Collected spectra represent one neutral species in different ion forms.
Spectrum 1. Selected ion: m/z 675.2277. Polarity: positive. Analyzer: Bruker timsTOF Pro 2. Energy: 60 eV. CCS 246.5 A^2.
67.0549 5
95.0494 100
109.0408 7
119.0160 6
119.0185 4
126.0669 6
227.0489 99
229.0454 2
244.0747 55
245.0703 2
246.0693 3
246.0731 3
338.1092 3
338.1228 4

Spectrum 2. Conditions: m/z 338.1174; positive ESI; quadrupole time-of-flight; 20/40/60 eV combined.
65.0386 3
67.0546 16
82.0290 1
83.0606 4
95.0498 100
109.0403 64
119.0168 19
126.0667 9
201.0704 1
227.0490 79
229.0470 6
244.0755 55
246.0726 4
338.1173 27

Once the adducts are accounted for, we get 337.1102 from 675.2277 as [2M+H]+, 337.1101 from 338.1174 as [M+H]+.
Question: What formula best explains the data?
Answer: C15H19N3O4S
Question: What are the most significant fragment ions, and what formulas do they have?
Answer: from the [M+H]+ precursor, 244.0755 C9H14N3O3S+, 227.0490 C9H11N2O3S+, 119.0168 C4H7O2S+, 109.0403 C5H5N2O+, 95.0498 C6H7O+
Question: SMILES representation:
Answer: Cc1c(C(=O)NCCc2ccco2)cnn1C1CCS(=O)(=O)C1
Question: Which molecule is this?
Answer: 1-(1,1-dioxo-1lambda6-thiolan-3-yl)-N-[2-(furan-2-yl)ethyl]-5-methyl-1H-pyrazole-4-carboxamide
